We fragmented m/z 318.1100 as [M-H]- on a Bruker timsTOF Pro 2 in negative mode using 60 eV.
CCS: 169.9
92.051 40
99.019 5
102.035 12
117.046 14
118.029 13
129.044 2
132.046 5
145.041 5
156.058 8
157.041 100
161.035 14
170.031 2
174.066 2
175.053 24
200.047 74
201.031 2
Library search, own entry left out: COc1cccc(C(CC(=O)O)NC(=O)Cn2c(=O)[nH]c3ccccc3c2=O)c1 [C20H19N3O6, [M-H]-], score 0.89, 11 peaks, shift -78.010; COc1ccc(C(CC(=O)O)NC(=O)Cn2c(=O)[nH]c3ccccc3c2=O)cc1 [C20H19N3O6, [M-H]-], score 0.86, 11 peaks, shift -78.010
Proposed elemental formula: C15H17N3O5
Peak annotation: 200.047 C10H6N3O2-; 175.053 C9H7N2O2-; 157.041 C9H5N2O-
Molecular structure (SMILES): COC(=O)CC(C)NC(=O)Cn1c(=O)[nH]c2ccccc2c1=O
Assigned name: methyl 3-[2-(2,4-dioxo-1,2,3,4-tetrahydroquinazolin-3-yl)acetamido]butanoate
